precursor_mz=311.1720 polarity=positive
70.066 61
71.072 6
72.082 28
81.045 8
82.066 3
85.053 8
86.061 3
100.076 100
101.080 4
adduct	[M+H]+
formula	C14H22N4O4
fragments	100.076 C5H10NO+, 72.082 C4H10N+, 70.066 C4H8N+
name	2-{3-[(3-ethyl-1,2,4-oxadiazol-5-yl)methoxy]azetidine-1-carbonyl}-4-methylmorpholine
smiles	CCc1noc(COC2CN(C(=O)C3CN(C)CCO3)C2)n1
instrument	Bruker timsTOF Pro 2
collision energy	60 eV
ccs	174.7
